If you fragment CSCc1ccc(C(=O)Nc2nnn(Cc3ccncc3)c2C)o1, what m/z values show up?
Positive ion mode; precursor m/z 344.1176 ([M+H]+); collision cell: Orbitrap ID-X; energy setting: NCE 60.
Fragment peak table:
52.0306 (360, C4H4+), 53.0384 (77, C4H5+), 65.0383 (335, C5H5+), 80.0254 (238), 80.0491 (96, C5H6N+), 81.0332 (199, C5H5O+), 92.0492 (852, C6H6N+), 93.0570 (226, C6H7N+), 94.0648 (324, C6H8N+), 99.0260 (161, C5H7S+), 107.0601 (174), 108.0202 (999), 109.0281 (62, C6H5O2+), 118.0648 (86), 119.0601 (77), 127.0209 (322, C6H7OS+), 133.0757 (95), 145.0757 (264), 155.0158 (758, C7H7O2S+), 160.0867 (154)
